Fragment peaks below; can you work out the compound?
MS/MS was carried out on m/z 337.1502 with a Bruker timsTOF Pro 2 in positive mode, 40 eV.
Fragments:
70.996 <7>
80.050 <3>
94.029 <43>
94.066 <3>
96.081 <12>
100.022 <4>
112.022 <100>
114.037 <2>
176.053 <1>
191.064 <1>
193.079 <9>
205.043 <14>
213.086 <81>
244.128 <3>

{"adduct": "[M+H]+", "formula": "C16H21FN4OS", "smiles": "Cc1nc(CN2CC(F)CC2CN(C)C(=O)c2cc[nH]c2)cs1"}
